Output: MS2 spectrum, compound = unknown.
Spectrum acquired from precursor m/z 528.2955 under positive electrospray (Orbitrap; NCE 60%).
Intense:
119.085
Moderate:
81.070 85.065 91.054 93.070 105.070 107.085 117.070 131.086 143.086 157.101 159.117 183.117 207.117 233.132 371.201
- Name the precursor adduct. [M+NH4]+
- Formula, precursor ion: C30H42NO7+
- If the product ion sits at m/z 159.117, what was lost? C18H27NO7
- What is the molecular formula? C30H38O7
- Which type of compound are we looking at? Lipids and lipid-like molecules / Prenol lipids
- Assigned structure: C=C1C(=O)OC2CC(C)C3(O)C=C(C(C)=O)C4(CC3CC12)C(=O)OC1CC(C)C(CCC(C)=O)=CCC14
